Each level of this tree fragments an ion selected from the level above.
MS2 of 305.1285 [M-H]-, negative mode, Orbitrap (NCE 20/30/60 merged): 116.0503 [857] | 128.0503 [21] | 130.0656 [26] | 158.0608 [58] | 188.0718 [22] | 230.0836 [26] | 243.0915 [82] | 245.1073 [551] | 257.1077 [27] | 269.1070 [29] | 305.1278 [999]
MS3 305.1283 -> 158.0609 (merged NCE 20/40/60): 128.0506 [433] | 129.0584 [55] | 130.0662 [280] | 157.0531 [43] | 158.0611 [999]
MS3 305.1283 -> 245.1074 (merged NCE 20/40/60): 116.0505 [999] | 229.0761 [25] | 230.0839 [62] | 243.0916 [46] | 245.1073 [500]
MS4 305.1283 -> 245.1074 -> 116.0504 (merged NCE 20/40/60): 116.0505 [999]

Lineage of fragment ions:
C19H17N2O2- -(C9H9NO)-> C10H8NO-
C19H17N2O2- -(C2H4O2)-> C17H13N2- -(C9H7N)-> C8H6N-
FORMULA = C19H18N2O2
SMILES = OCC(O)C(c1c[nH]c2ccccc12)c1c[nH]c2ccccc12
NAME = Fusarindole B
